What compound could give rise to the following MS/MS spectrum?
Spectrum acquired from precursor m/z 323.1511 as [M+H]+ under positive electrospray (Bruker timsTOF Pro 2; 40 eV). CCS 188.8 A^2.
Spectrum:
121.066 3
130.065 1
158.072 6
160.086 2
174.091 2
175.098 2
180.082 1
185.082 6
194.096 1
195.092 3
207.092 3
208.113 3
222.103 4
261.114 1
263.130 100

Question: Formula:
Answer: C18H18N4O2
Question: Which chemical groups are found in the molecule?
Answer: amide; methoxy; benzene ring
Question: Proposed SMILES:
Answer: COC(C(=O)Nc1ccc(-c2nc(C)n[nH]2)cc1)c1ccccc1
